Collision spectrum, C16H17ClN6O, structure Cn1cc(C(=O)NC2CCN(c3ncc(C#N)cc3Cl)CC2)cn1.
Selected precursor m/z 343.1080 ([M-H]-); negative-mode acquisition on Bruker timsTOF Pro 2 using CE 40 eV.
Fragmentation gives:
m/e | I | label
----- | ----- | -----
81.0463 | 34 | C4H5N2-
91.0299 | 12 | C5H3N2-
117.0449 | 4 | C7H5N2-
124.0505 | 5 | C5H6N3O-
147.0565 | 6 | C8H7N2O-
148.0519 | 9 | C7H6N3O-
152.0020 | 100 | C6H3ClN3-
178.0987 | 17 | C9H12N3O-
279.0982 | 7 | C14H11N6O-
279.1080 | 3 | 
